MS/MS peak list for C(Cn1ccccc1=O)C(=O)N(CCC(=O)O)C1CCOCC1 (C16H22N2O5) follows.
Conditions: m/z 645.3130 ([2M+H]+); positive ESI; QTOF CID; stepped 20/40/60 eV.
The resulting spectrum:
96.045[6] C5H6NO+
126.057[4] C6H8NO2+
144.067[9] C6H10NO3+
150.056[41] C8H8NO2+
210.113[10] C11H16NO3+
228.123[18] C11H18NO4+
323.161[100] C16H23N2O5+
